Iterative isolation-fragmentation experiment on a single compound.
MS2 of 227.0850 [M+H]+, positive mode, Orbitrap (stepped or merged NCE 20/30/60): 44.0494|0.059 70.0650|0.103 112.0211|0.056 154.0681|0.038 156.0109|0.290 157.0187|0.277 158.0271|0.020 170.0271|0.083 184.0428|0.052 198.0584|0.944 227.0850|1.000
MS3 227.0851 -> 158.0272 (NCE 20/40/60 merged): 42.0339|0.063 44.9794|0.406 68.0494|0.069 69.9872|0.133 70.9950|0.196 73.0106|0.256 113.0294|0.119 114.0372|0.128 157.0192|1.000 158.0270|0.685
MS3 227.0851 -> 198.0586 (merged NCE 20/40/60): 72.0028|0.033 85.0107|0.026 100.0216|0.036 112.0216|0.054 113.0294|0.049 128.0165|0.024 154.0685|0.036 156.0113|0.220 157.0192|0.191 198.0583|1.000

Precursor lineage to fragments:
C10H15N2O2S+ -(C4H7N)-> C6H8NO2S+
C10H15N2O2S+ -(CH3N)-> C9H12NO2S+
Question: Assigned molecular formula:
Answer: C10H14N2O2S
Question: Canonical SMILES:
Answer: Cc1nc(C2CCCNC2)sc1C(=O)O
